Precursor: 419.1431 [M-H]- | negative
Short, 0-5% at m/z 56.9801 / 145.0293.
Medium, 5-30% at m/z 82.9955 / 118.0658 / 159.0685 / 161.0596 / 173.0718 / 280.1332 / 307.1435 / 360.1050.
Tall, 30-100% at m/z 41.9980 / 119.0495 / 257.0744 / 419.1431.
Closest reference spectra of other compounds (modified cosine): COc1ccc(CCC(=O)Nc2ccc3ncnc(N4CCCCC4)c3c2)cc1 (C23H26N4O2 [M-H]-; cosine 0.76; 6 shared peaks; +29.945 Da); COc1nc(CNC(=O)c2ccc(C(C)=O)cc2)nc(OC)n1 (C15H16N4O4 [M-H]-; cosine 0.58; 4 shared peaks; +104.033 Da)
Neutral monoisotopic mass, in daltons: 420.1508
Formula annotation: C24H24N2O3S
What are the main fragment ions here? 257.0744 C14H13N2OS-, 119.0495 C8H7O-, 41.9980 CNO-
Total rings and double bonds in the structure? 14
Q: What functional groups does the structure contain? amide, methoxy, benzene ring, thiophene
Tentative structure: COc1ccc(CCC(=O)Nc2ccc3c(c2)CN(C(=O)c2cccs2)CC3)cc1
MS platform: Orbitrap ID-X
CE: NCE 45%
